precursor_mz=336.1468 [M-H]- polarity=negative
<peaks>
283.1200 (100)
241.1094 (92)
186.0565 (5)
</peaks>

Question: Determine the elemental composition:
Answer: C18H19N5O2
Question: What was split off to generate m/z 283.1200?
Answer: C3H3N
Question: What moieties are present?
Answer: amide; nitrile; benzene ring; pyrazole
Question: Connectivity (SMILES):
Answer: CC(=O)N1c2ccccc2CC1C(=O)Nc1cc(C)n(CCC#N)n1
Question: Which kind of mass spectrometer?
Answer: Bruker timsTOF Pro 2
Question: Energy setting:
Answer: 20 eV
Question: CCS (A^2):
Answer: 201.3
